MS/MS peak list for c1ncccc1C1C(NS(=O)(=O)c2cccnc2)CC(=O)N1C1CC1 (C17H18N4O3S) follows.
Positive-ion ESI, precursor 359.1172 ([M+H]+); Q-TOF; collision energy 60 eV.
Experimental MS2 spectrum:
78.0347 80 C5H4N+
79.0421 23 C5H5N+
91.0549 44
92.0501 26 C6H6N+
93.0578 40 C6H7N+
104.0500 17 C7H6N+
105.0576 14 C7H7N+
106.0652 19 C7H8N+
116.0499 18 C8H6N+
117.0578 79 C8H7N+
118.0590 100
119.0614 64 C7H7N2+
130.0656 16 C9H8N+
131.0613 91 C8H7N2+
133.0765 56 C8H9N2+
144.0700 29
145.0761 29 C9H9N2+
146.0723 68 C8H8N3+
147.0922 16 C9H11N2+
159.0561 18 C9H7N2O+
Ion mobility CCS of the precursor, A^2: 186.3
